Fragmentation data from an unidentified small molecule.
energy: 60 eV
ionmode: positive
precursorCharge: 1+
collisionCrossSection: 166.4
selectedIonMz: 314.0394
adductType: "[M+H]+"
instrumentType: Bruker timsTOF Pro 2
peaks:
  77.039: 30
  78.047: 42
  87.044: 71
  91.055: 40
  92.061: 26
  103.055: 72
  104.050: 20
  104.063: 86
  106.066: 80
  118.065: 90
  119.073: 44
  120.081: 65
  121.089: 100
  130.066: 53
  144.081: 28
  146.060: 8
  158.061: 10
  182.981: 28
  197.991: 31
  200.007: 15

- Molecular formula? C13H16BrNO3
- Write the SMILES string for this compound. Cc1cc(NC(=O)C2COCCO2)cc(C)c1Br
- Identified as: N-(4-bromo-3,5-dimethylphenyl)-1,4-dioxane-2-carboxamide
